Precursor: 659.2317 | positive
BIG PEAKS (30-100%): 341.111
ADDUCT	[2M+Na]+
FORMULA	C16H18N2O5
FRAGMENTS	341.111 C16H18N2NaO5+
INSTRUMENT	Bruker timsTOF Pro 2
COLLISION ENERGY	40 eV
CCS	243.8
